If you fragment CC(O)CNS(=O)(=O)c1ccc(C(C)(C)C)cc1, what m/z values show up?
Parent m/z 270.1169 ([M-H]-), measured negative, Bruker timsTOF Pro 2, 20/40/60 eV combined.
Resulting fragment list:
> 30 %: [212.075 [C10H14NO2S-] / 270.117 [C13H20NO3S-]]
5–30 %: [132.082 / 133.103 [C10H13-] / 148.113 / 196.044 [C9H10NO2S-] / 197.061]
≤ 5 %: [63.962 [O2S-] / 78.973 [HNO2S-] / 79.981 [H2NO2S-] / 149.098 / 268.101]
